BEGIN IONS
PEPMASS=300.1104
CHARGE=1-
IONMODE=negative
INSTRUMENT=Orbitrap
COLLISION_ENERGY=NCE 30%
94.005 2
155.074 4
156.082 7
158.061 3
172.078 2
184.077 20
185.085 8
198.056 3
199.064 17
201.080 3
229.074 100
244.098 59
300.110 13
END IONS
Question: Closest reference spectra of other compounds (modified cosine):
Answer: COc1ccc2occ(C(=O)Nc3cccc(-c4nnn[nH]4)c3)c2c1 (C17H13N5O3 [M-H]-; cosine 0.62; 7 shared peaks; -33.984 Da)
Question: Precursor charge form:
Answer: [M-H]-
Question: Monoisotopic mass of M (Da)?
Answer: 301.1175
Question: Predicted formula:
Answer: C14H15N5O3
Question: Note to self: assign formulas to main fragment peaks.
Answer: 199.064 C12H9NO2-; 185.085 C12H11NO-; 184.077 C12H10NO-; 156.082 C11H10N-; 155.074 C11H9N-
Question: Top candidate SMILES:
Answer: COC(=O)C1=C(C)Nc2nnnn2C1c1cccc(OC)c1
